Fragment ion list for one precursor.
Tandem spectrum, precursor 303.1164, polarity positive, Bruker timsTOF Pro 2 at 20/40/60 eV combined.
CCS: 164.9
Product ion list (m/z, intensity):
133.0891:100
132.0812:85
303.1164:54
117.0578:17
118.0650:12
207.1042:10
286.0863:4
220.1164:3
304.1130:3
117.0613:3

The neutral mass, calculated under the [M+H]+ assumption, is 303.1164 - 1.0073 = 302.1091 Da.
Elemental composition C16H18N2O2S (+0.7 ppm, RDBE 9), picked from 49 formulas within 10 ppm.
Proposed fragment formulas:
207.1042 C15H13N+, loss of CH6NO2S
133.0891 C9H11N+, loss of C7H8NO2S
132.0812 C9H10N+, loss of C7H9NO2S
118.0650 C8H8N+, loss of C8H11NO2S
117.0578 C8H7N+, loss of C8H12NO2S
Bond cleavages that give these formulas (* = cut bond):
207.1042 *c1ccc2c(c1)N(Cc1ccccc1*)CC2
133.0891 *N1CCc2ccc(C)cc21
132.0812 *N1CCc2ccc(C)cc21
118.0650 *c1ccc2c(c1)N(*)CC2
Identified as Cc1ccc2c(c1)N(Cc1ccccc1S(N)(=O)=O)CC2 (molecular formula C16H18N2O2S).
